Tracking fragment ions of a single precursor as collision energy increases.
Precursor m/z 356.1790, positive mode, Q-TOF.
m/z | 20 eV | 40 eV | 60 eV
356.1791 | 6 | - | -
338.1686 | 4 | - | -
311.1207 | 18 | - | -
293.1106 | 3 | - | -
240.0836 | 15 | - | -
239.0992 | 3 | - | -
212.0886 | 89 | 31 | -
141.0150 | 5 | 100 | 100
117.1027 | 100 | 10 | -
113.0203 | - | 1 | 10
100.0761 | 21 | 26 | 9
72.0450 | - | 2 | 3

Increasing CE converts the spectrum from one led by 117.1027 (C5H13N2O+) to one led by 141.0150 (C7H3F2O+).
Which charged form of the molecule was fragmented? [M+H]+
Which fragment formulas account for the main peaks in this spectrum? 311.1207 C15H17F2N2O3+, 240.0836 C12H12F2NO2+, 212.0886 C11H12F2NO+, 141.0150 C7H3F2O+, 117.1027 C5H13N2O+, 100.0761 C5H10NO+
What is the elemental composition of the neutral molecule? C17H23F2N3O3
SMILES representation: c1cc(F)c(C(=O)NC(C(=O)NCCC(=O)N(C)C)C(C)C)c(F)c1
